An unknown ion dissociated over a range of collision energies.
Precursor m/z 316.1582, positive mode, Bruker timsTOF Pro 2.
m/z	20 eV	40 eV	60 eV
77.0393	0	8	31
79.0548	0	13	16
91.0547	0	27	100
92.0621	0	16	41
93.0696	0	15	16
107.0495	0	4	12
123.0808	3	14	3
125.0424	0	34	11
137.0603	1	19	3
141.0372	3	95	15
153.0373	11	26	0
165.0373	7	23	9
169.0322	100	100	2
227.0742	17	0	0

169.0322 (C8H9O2S+) rules the low-energy spectrum, and 91.0547 (C7H7+) rules the high-energy one.
{"adduct": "[M+H]+", "formula": "C15H25NO4S", "smiles": "OCC(CC)NS(=O)(=O)c1cc(C)c(C)cc1OCCC"}
